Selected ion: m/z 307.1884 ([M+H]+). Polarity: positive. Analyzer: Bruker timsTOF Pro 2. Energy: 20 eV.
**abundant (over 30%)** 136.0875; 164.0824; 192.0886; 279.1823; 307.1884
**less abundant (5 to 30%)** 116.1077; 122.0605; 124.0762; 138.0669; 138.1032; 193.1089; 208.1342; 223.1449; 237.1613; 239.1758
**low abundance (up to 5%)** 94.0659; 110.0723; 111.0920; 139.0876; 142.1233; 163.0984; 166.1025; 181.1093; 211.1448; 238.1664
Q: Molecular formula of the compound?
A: C14H22N6O2
Q: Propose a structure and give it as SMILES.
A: CC1=C(C(=O)NCC2CCCOC2)C(C)n2nnnc2N1C
